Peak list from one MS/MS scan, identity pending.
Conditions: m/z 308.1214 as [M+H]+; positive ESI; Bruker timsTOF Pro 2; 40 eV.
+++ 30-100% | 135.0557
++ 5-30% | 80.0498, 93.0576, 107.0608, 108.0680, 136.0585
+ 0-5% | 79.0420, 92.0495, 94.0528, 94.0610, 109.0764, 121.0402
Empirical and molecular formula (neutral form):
C15H15F2N3O2
Report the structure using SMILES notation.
O=C(NCCOc1ccc(F)c(F)c1)NCc1ccncc1
